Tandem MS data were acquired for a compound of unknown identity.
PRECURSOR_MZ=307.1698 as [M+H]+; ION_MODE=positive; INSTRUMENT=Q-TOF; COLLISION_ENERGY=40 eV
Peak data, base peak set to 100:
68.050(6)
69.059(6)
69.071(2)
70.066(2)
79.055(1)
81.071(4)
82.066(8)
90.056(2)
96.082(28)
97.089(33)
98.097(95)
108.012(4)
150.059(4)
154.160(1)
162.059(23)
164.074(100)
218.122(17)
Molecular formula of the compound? C13H26N2O4S
What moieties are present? carboxylic acid, tertiary amine, sulfonamide
Assigned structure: CCCCS(=O)(=O)N1CCCC(N(C)CC(=O)O)CC1
